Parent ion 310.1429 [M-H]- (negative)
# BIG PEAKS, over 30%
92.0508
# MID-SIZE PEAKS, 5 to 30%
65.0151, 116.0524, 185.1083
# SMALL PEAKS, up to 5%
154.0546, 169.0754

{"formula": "C15H17N7O", "precursor_ion": "C15H16N7O-", "smiles": "CC(C)c1cc(C(=O)NCc2nnn[nH]2)nn1-c1ccccc1", "instrument": "Bruker timsTOF Pro 2", "collision_energy": "60 eV", "ccs": "191.5"}
